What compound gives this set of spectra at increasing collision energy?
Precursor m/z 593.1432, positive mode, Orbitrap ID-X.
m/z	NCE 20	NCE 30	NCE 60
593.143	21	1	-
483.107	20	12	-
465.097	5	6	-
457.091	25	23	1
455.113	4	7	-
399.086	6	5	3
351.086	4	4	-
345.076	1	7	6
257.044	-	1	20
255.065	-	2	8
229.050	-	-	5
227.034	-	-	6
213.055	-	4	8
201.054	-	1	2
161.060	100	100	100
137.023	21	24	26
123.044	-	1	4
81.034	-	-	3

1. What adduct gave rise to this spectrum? [M+H]+
2. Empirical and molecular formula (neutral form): C34H24O10
3. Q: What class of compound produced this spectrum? Phenylpropanoids and polyketides > 2-arylbenzofuran flavonoids
4. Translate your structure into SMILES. C12(c3ccc(O)cc3O)Oc3cc(-c4cc5ccc(O)cc5o4)cc(O)c3C3C(=O)C4(C)CC(c5ccc(O)cc5O4)C31O2
5. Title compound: Mulberrofuran q
